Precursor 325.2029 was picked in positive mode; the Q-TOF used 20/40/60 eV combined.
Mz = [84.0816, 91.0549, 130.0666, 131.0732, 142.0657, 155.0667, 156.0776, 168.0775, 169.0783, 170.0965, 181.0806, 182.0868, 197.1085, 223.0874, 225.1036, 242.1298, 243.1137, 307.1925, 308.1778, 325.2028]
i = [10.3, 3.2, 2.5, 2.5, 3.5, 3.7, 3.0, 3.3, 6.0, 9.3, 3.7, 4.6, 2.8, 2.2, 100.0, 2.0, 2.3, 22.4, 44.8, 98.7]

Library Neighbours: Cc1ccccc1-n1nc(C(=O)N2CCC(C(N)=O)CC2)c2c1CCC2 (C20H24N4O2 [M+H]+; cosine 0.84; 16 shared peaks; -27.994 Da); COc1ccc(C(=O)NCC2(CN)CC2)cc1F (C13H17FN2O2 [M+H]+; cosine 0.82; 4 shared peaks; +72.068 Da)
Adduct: [M+H]+
Candidate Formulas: C19H24N4O (+1.9 ppm), C9H25FN10S (-3.8 ppm), C16H28N4OS (-8.5 ppm), C12H29N4O4P (+9.2 ppm); 24 CHNOPSFCl formulas within 10 ppm
Formula: C19H24N4O
Fragments: 308.1778 C19H22N3O+; 307.1925 C19H23N4+; 225.1036 C14H13N2O+
Groups: amide, primary amine, benzene ring, pyrrolidine, pyrazole
Smiles: Cc1ccccc1-n1nc(C(=O)N2CCCC2CN)c2c1CCC2
